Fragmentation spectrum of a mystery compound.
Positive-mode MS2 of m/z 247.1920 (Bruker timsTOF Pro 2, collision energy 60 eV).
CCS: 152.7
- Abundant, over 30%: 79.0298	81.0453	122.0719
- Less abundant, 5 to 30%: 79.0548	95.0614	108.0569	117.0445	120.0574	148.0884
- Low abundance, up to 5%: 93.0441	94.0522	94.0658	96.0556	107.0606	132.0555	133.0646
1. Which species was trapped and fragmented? [M+H]+
2. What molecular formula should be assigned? C14H22N4
3. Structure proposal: c1cnc(N2CCCC(N3CCCC3)CC2)cn1
